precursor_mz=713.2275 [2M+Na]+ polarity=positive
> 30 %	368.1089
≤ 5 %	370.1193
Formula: C16H18F3NO4
Precursor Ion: C32H36F6N2NaO8+
Instrument: Bruker timsTOF Pro 2
Collision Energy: 20/40/60 eV combined
Ccs: 243.4
